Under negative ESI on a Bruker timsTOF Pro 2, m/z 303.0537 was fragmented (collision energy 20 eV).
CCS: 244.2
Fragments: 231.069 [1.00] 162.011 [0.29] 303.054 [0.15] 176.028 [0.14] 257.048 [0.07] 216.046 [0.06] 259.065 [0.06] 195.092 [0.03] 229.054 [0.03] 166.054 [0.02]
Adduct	[M-H]-
Neutral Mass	304.0615
Precursor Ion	C15H12ClN2O3-
Fragments	259.065 C14H12ClN2O-; 257.048 C14H10ClN2O-; 231.069 C13H12ClN2-; 195.092 C13H11N2-; 162.011 C9H5ClN-
Neutral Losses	CO2 (carbon dioxide) to 259.065; CH2O2 (formic acid (or H2O + CO)) to 257.048
Formula	C15H13ClN2O3
Rdbe	10
Groups	carboxylic acid; amide; benzene ring; pyridine; aryl chloride
Smiles	O=C(O)CN(C(=O)c1ccnc2cc(Cl)ccc12)C1CC1
Name	2-[1-(7-chloroquinolin-4-yl)-N-cyclopropylformamido]acetic acid
